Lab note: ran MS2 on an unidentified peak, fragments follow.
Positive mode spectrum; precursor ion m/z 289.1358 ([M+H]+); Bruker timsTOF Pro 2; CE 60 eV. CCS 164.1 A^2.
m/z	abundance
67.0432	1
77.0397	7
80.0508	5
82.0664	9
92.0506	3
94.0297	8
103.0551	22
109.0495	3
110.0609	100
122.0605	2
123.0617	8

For [M+H]+ the neutral molecule weighs 289.1358 - 1.0073 = 288.1285.
27 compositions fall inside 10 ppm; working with C16H17FN2O2 (+3.9 ppm; RDBE 9).
Fragment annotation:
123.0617 C8H8F+, loss of C8H10N2O2
82.0664 C5H8N+, loss of C11H10FNO2
These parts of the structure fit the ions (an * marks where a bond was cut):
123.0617 *C(C)c1ccc(F)cc1
Confirmed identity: N-[1-(4-fluorophenyl)ethyl]-2-[(6-methylpyridin-3-yl)oxy]acetamide, C16H17FN2O2, Cc1ccc(OCC(=O)NC(C)c2ccc(F)cc2)cn1
